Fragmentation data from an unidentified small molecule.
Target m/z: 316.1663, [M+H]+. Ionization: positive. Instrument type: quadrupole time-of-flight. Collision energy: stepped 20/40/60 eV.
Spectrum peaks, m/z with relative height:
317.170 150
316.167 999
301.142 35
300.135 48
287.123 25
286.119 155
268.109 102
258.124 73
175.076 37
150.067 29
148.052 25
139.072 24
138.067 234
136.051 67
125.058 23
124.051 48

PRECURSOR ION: C17H22N3O3+
FORMULA: C17H21N3O3
GROUPS: methoxy; aniline nitrogen; benzene ring; pyrrolidine; pyrimidine
SMILES: COc1cc(N2CCC(c3cccc(OC)c3OC)C2)ncn1
